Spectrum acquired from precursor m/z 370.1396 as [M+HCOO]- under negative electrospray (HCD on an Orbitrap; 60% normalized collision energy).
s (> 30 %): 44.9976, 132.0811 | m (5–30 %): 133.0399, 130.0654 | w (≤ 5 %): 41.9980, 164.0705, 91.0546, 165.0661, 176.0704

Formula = C18H19N3O3
Smiles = O=C(NCc1ccccn1)C1COCC(=O)N1Cc1ccccc1
